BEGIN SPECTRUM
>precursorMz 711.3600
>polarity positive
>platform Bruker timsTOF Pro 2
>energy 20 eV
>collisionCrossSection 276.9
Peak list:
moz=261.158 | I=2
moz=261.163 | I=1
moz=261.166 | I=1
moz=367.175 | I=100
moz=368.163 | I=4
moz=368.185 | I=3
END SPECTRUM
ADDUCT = [2M+Na]+
FORMULA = C18H24N4O3
FRAGMENTS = 367.175 C18H24N4NaO3+
GROUPS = amide, tertiary amine, benzene ring, piperazine
SMILES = Cc1ccc(OC(C)C(=O)N2CCN(Cc3noc(C)n3)CC2)cc1
